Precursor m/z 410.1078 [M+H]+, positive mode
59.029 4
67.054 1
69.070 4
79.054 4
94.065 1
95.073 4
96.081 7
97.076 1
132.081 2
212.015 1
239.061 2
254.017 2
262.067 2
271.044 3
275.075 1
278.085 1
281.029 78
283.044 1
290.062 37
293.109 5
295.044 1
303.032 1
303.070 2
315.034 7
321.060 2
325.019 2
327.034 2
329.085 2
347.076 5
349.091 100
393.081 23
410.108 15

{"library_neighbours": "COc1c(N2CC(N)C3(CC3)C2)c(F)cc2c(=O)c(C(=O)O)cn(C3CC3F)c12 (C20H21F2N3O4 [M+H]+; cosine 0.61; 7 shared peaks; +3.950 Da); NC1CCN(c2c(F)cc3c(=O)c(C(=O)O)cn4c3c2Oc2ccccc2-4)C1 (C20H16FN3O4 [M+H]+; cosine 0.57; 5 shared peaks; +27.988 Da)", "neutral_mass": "409.1005", "formula": "C19H18ClF2N3O3", "class": "Quinolines and derivatives / Quinoline carboxylic acids", "name": "Sitafloxacin", "smiles": "NC1CN(c2c(F)cc3c(=O)c(C(=O)O)cn(C4CC4F)c3c2Cl)CC12CC2", "instrument": "Orbitrap ID-X", "collision_energy": "NCE 30"}
